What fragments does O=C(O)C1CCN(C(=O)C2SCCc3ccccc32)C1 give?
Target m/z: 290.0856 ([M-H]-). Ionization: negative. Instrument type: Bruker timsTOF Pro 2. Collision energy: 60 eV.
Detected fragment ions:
{"Mz": [114.056,77.039,149.046],
 "int": [100,9,9],
 "assignment": ["C5H8NO2-","C6H5-",""]}
Ion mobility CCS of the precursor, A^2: 172.1
